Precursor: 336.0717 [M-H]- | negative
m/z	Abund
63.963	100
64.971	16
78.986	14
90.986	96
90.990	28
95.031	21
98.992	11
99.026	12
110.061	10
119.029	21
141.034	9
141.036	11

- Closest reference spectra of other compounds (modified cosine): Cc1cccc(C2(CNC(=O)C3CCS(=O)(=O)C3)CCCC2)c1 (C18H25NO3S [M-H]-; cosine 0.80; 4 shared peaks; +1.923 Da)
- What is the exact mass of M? 337.0784
- Provide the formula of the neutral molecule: C16H16FNO4S
- Fragment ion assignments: 95.031 C6H4F-; 90.986 C2H3O2S-; 78.986 CH3O2S-; 64.971 HO2S-; 63.963 O2S-
- Anyone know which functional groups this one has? amide; sulfone; benzene ring; furan; aryl fluoride
- Structure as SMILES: O=C(NCC1CCS(=O)(=O)C1)c1ccc(-c2ccccc2F)o1
- Instrument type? Bruker timsTOF Pro 2
- Energy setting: 60 eV
- Collision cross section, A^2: 180.7
